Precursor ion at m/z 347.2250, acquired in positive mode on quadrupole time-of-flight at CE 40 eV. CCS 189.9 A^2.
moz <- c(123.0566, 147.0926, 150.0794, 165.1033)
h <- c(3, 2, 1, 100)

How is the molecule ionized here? [M+H]+
Based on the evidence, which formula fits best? C19H27FN4O
Resolved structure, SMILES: CN(C)C(CNC(=O)c1cn(C)nc1C(C)(C)C)c1ccc(F)cc1
